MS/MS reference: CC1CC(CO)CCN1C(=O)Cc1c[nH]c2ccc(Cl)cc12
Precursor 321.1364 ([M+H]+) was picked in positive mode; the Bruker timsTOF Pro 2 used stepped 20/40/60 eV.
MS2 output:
95.086: 7 / 112.113: 4 / 128.050: 9 / 129.057: 6 / 130.123: 53 / 138.092: 2 / 164.027: 100 / 321.137: 76
